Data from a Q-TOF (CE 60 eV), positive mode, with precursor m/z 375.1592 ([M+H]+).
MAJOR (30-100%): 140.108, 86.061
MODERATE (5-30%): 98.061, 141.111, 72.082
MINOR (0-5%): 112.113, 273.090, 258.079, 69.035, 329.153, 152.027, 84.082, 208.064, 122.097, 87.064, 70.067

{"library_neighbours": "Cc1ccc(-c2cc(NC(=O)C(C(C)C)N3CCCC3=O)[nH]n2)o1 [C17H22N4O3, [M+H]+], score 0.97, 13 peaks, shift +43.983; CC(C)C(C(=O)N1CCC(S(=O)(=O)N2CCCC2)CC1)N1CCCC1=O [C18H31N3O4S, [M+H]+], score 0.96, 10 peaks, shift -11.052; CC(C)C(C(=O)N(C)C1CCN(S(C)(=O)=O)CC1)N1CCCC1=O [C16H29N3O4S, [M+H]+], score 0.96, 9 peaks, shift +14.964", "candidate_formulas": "C19H23ClN4O2 (+2.6 ppm), C11H27ClN6O4S (+4.3 ppm), C21H26O4S (-8.7 ppm); 102 CHNOPSFCl formulas within 10 ppm", "formula": "C19H23ClN4O2", "fragments": "140.108 C8H14NO+; 112.113 C7H14N+; 98.061 C5H8NO+; 86.061 C4H8NO+; 72.082 C4H10N+", "smiles": "Cc1cc(NC(=O)C(C(C)C)N2CCCC2=O)nn1-c1ccccc1Cl"}
